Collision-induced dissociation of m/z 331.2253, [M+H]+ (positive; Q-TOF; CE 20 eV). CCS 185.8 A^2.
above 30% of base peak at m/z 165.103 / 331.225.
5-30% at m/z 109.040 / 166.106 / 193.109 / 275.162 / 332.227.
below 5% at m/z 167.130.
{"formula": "C17H26N6O", "smiles": "Cc1nc(C2CCCCN2C(=O)c2cn(C(C)(C)C)nc2C)n[nH]1"}
